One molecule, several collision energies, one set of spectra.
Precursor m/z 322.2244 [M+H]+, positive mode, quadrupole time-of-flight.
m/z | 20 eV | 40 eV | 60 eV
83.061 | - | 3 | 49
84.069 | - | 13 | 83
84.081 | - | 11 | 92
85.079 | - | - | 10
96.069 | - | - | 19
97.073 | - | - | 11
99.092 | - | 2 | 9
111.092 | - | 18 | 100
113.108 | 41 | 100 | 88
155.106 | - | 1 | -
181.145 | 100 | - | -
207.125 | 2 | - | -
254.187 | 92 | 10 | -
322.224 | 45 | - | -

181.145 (C9H17N4+) rules the low-energy spectrum, and 111.092 (C6H11N2+) rules the high-energy one.
{"fragments": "254.187 C13H24N3O2+, 181.145 C9H17N4+, 113.108 C6H13N2+, 111.092 C6H11N2+, 96.069 C5H8N2+, 84.081 C5H10N+, 84.069 C4H8N2+, 83.061 C4H7N2+", "formula": "C16H27N5O2", "smiles": "CCN1CCN(C(=O)NCC2CCCCO2)CC1c1ncc[nH]1"}
